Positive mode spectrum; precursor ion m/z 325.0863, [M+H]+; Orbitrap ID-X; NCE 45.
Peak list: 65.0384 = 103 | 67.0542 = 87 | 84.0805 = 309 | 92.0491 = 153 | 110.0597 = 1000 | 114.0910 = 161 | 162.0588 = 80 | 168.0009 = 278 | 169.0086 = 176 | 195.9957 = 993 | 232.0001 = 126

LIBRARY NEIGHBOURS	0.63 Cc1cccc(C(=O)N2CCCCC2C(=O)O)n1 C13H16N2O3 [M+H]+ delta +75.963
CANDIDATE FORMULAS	C14H14ClFN4O2 (+0.3 ppm), C8H15F3N2O8 (+3.0 ppm), C10H12F4N6S (+3.1 ppm), C14H16N2O5S (+3.2 ppm), C17H13ClN4O (+3.8 ppm); 42 CHNOPSFCl formulas within 5 ppm
FORMULA	C14H14ClFN4O2
RDBE	9
